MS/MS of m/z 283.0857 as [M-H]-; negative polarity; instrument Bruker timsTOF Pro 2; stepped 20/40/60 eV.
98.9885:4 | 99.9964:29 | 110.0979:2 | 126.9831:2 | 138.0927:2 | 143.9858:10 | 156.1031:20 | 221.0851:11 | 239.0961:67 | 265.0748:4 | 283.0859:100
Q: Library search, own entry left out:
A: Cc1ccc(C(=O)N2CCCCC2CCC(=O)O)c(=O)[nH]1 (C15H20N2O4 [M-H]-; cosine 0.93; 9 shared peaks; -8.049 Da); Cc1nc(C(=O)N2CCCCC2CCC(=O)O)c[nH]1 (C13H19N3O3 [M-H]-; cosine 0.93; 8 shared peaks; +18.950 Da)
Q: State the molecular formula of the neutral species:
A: C13H17ClN2O3
Q: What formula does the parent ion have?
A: C13H16ClN2O3-
Q: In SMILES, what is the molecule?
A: O=C(O)CCC1CCCCN1C(=O)c1cc(Cl)c[nH]1
